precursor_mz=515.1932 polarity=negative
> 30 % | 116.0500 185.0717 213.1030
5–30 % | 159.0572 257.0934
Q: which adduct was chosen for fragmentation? [2M-H]-
State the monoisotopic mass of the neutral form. 258.1004
Formula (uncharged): C14H14N2O3
Key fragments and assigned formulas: 257.0934 C14H13N2O3-; 213.1030 C13H13N2O-; 185.0717 C11H9N2O-; 159.0572 C9H7N2O-; 116.0500 C8H6N-
Degrees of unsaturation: 9
What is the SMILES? O=C(NC1(C(=O)O)CCC1)c1cc2ccccc2[nH]1
Which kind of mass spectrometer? Bruker timsTOF Pro 2
Which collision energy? 60 eV
Collision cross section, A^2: 231.8
